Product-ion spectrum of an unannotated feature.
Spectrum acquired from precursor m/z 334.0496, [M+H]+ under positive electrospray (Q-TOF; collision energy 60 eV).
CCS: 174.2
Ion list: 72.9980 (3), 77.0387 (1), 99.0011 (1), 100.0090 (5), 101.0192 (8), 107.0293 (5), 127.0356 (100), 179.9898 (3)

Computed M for [M+H]+: 334.0496 - 1.0073 = 333.0423
Mass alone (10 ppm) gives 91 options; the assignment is C12H13F2N3O2S2, error +1.8 ppm, RDBE 7.
Explaining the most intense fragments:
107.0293 C7H4F+, loss of C5H10FN3O2S2
100.0090 C3H4N2S+, loss of C9H10F2NO2S
Which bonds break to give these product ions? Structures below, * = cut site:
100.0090 *Nc1ncc(*)s1
Answer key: 2-{[1-(2,5-difluorophenyl)propyl]amino}-1,3-thiazole-5-sulfonamide (C12H13F2N3O2S2); SMILES CCC(Nc1ncc(S(N)(=O)=O)s1)c1cc(F)ccc1F
